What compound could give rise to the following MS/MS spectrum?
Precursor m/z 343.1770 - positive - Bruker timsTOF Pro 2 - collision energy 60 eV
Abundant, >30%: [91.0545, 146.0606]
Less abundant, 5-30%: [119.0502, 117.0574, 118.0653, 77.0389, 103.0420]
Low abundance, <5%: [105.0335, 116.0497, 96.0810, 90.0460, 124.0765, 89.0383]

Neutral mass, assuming [M+H]+: 343.1770 - 1.0073 = 342.1697 Da.
49 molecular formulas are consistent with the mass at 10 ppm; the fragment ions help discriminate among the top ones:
C11H22N10OS -0.4 ppm, 100%
C18H22N4O3 +1.6 ppm, 100%
C15H23FN4O4 -1.8 ppm, 100%
Parsimony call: C18H22N4O3 (+1.6 ppm, RDBE 10) beats C11H22N10OS, which covers the fragments equally but needs more heteroatom kinds.
Product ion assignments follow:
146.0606 C9H8NO+, loss of C9H15N3O2
119.0502 C8H7O+, loss of C10H16N4O2
118.0653 C8H8N+, loss of C10H15N3O3
117.0574 C8H7N+, loss of C10H16N3O3
103.0420 C7H5N+, loss of C11H18N3O3
91.0545 C7H7+, loss of C11H16N4O3; benzyl/tropylium
77.0389 C6H5+, loss of C12H18N4O3; phenyl
Fragments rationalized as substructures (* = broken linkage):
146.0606 *Cc1ccc(OC)c(C#N)c1
119.0502 *Cc1ccc(OC)c(*)c1
118.0653 *Cc1ccc(*)c(C#N)c1
117.0574 *Cc1ccc(*)c(C#N)c1
Note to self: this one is CNC(=O)C1CC(=O)N(C2CN(Cc3ccc(OC)c(C#N)c3)C2)C1, C18H22N4O3.
